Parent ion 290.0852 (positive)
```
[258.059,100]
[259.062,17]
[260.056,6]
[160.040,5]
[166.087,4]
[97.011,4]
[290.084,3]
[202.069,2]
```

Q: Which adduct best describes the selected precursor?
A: [M+H]+
Q: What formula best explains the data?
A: C15H15NO3S
Q: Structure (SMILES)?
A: COC(=O)c1ccc(C)c(NC(=O)Cc2ccsc2)c1
Q: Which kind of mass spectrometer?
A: Bruker timsTOF Pro 2
Q: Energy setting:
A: 20 eV
Q: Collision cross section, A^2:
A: 168.0
